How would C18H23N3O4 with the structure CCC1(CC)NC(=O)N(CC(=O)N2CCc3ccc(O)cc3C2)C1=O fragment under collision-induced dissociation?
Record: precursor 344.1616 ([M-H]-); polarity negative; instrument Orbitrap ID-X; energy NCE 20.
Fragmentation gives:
344.161   100
231.077   2
41.998   9
